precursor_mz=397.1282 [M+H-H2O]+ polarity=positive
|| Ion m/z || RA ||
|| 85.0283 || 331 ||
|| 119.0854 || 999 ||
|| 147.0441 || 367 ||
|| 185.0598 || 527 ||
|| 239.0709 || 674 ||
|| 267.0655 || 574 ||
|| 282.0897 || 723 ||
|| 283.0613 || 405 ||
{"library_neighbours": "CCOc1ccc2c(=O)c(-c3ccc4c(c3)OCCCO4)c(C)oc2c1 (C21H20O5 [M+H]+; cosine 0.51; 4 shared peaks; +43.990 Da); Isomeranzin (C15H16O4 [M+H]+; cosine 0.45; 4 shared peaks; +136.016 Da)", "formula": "C22H22O8", "fragments": "282.0897 C17H14O4+, 267.0655 C16H11O4+, 239.0709 C15H11O3+", "class": "Podophyllotoxins", "np_class": "Shikimates and Phenylpropanoids / Lignans / Arylnaphthalene and aryltetralin lignans", "groups": "lactone, alcohol, methoxy, benzene ring", "smiles": "COc1cc(C2c3cc4c(cc3C(O)C3COC(=O)C23)OCO4)cc(OC)c1OC", "reported_from": "Sinopodophyllum hexandrum, Podophyllum peltatum and others", "instrument": "Orbitrap ID-X", "collision_energy": "NCE 60%"}
